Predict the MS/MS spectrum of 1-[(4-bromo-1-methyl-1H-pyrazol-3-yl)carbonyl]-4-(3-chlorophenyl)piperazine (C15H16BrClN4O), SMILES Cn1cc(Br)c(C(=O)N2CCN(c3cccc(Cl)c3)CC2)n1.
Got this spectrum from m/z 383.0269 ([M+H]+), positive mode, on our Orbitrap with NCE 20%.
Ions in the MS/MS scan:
+++ [over 30%]	383.026 [C15H17BrClN4O+]; 186.950 [C5H4BrN2O+]
++ [5 to 30%]	229.992 [C7H9BrN3O+]; 339.984 [C13H12BrClN3O+]; 195.068 [C10H12ClN2+]
+ [up to 5%]	256.008 [C9H11BrN3O+]
